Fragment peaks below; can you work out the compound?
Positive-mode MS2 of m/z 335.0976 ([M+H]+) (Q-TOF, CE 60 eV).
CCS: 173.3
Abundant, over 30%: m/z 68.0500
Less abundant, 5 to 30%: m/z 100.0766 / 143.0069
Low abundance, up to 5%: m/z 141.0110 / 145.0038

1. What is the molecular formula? C14H17ClF2N2O3
2. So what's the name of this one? (2R,4R)-N-{[5-chloro-2-(difluoromethoxy)phenyl]methyl}-4-methoxypyrrolidine-2-carboxamide
3. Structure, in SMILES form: COC1CNC(C(=O)NCc2cc(Cl)ccc2OC(F)F)C1
